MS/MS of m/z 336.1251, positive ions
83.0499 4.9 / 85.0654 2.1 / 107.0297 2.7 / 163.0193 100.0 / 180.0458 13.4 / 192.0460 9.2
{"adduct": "[M+H]+", "neutral_mass": "335.1169", "candidate_formulas": "C17H18FNO5 (+2.8 ppm), C13H23ClN3O3P (+3.8 ppm), C15H15F2N5O2 (-4.6 ppm); 58 CHNOPSFCl formulas within 10 ppm", "formula": "C17H18FNO5", "precursor_ion": "C17H19FNO5+", "fragments": "192.0460 C10H7FNO2+, 180.0458 C9H7FNO2+, 163.0193 C9H4FO2+, 83.0499 C5H7O+", "smiles": "O=C(O)CCN(C(=O)c1cc2cc(F)ccc2o1)C1CCOCC1", "instrument": "Bruker timsTOF Pro 2", "collision_energy": "40 eV", "ccs": "175.7"}
